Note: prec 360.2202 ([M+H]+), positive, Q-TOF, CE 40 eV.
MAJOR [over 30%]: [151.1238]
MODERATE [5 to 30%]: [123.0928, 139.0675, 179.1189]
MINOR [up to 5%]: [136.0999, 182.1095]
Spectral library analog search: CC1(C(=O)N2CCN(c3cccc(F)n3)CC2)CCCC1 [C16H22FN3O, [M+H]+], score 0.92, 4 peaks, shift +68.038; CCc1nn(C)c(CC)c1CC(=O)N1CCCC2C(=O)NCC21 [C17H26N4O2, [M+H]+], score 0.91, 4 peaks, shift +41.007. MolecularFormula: C19H26FN5O. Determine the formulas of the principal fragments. 182.1095 C9H13FN3+; 179.1189 C10H15N2O+; 139.0675 C7H8FN2+. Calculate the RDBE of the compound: 9. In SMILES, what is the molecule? CCc1nn(C)c(CC)c1CC(=O)N1CCN(c2ccc(F)cn2)CC1.
